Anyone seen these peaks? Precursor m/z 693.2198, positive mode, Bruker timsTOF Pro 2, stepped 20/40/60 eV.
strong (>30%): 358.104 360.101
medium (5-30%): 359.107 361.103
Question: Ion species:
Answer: [2M+Na]+
Question: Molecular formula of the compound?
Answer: C15H18ClN5O2
Question: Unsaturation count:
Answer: 9
